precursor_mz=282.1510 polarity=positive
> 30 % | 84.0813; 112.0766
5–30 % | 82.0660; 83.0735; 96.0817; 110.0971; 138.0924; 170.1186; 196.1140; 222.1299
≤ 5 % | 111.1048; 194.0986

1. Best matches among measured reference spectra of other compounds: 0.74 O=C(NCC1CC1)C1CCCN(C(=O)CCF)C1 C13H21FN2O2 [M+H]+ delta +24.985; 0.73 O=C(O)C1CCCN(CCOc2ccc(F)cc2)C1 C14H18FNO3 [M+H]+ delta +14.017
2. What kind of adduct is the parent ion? [M+H]+
3. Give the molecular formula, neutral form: C15H20FNO3
4. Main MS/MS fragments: 196.1140 C11H15FNO+; 112.0766 C6H10NO+; 84.0813 C5H10N+
5. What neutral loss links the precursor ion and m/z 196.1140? C4H6O2
6. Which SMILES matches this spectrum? COC(C)C(=O)N1CCCC1COc1ccc(F)cc1
7. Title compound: 1-{2-[(4-fluorophenoxy)methyl]pyrrolidin-1-yl}-2-methoxypropan-1-one
8. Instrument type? Bruker timsTOF Pro 2
9. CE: 40 eV
